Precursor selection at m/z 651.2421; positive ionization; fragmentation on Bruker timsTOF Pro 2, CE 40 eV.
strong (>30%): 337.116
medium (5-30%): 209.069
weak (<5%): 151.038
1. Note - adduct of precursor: [2M+Na]+
2. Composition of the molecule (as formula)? C17H18N2O4
3. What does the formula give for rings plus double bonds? 10
4. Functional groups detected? carboxylic acid, amide, benzene ring, pyridine
5. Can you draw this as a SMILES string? CC(C)(CC(=O)Nc1cccc(Oc2ccccn2)c1)C(=O)O
